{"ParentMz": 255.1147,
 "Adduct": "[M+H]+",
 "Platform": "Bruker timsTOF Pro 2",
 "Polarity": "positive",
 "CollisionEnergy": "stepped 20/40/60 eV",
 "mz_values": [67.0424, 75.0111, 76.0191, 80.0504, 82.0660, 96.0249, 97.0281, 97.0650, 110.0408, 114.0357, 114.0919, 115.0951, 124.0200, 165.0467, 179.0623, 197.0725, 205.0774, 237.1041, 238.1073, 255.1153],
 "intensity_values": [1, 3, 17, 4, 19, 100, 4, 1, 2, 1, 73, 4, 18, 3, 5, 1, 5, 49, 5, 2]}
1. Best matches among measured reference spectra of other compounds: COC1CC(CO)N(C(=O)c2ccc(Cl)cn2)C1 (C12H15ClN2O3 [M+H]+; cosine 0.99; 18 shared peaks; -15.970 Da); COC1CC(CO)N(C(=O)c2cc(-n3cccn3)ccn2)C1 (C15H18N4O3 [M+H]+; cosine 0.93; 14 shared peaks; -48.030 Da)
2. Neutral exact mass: 254.1067
3. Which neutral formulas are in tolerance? C14H19ClO2 (+0.3 ppm), C12H15FN2O3 (+3.0 ppm), C9H20Cl2N4 (+3.6 ppm), C10H17F3N2S (+3.8 ppm), C12H18ClF3 (+9.9 ppm); 18 CHNOPSFCl formulas within 10 ppm
4. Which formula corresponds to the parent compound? C12H15FN2O3
5. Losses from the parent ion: H2O (water) to 237.1041
6. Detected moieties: amide, alcohol, methoxy, pyridine, pyrrolidine, aryl fluoride
7. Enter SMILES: COC1CC(CO)N(C(=O)c2ccc(F)cn2)C1
